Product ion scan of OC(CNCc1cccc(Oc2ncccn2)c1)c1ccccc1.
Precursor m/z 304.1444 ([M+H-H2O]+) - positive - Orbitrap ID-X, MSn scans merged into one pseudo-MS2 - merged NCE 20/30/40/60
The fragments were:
# Dominant
185.071 [C11H9N2O+],304.145 [C19H18N3O+]
# Intermediate
63.023 [C5H3+],65.038 [C5H5+],89.038 [C7H5+],91.054 [C7H7+],116.049 [C8H6N+],130.065 [C9H8N+],157.076 [C10H9N2+],184.063 [C11H8N2O+],244.112,287.118 [C19H15N2O+]
